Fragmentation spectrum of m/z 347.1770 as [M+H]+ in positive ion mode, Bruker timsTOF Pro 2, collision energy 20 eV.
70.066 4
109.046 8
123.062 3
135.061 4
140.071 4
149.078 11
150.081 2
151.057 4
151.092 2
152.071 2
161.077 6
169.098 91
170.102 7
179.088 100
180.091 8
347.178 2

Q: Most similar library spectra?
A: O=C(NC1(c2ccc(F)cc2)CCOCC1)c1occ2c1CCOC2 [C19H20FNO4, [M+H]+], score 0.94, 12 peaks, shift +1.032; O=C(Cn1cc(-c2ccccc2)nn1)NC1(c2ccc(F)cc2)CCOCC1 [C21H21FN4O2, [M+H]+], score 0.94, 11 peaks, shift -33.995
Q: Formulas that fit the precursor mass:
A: C19H23FN2O3 (+1.3 ppm), C13H24FN6O2P (+4.3 ppm), C19H23F5 (-6.6 ppm); 55 CHNOPSFCl formulas within 10 ppm
Q: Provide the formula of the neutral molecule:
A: C19H23FN2O3
Q: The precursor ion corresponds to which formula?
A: C19H24FN2O3+
Q: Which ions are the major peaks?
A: 179.088 C11H12FO+; 161.077 C11H10F+; 151.057 C9H8FO+; 149.078 C10H10F+; 135.061 C9H8F+; 123.062 C8H8F+; 109.046 C7H6F+; 70.066 C4H8N+
Q: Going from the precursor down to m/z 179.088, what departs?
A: C8H12N2O2
Q: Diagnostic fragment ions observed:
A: 109.046 = fluorobenzyl, 70.066 = pyrrolinium (proline/pyrrolidine immonium)
Q: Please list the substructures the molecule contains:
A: amide, lactam, benzene ring, aryl fluoride
Q: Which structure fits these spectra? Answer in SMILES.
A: O=C(NC1(c2ccc(F)cc2)CCOCC1)C1CC(=O)N(C2CC2)C1
